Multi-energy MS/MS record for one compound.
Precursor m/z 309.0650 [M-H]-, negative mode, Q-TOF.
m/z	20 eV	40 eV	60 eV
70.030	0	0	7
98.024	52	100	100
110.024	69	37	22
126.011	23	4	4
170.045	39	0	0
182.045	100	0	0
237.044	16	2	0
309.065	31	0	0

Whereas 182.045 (C8H8NO4-) is the most intense fragment under gentle conditions, 98.024 (C4H4NO2-) prevails under harsh ones.
{"fragments": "237.044 C11H10ClN2O2-, 182.045 C8H8NO4-, 170.045 C7H8NO4-, 126.011 C6H5ClN-, 110.024 C5H4NO2-, 98.024 C4H4NO2-", "formula": "C14H15ClN2O4", "smiles": "O=C(O)CCNC(=O)C1CC(=O)N(c2ccc(Cl)cc2)C1"}
